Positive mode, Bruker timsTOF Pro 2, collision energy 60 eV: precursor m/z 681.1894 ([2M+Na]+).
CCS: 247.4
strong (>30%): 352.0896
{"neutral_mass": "329.0998", "formula": "C17H16FN3OS"}
